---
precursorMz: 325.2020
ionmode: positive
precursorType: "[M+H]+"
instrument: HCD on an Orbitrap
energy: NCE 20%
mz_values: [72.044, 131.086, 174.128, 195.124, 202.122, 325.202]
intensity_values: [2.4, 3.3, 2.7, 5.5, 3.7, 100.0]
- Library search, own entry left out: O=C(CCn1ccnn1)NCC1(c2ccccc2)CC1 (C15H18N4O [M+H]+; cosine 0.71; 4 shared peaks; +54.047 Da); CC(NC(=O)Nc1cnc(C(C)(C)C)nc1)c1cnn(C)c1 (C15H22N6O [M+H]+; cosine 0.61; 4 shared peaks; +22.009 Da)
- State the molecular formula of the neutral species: C19H24N4O
- Which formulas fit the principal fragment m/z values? 202.122 C13H16NO+; 195.124 C9H15N4O+; 131.086 C10H11+
- Tentative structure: CN(C(=O)Cn1nnc2c1CCCC2)C1CCCc2ccccc21
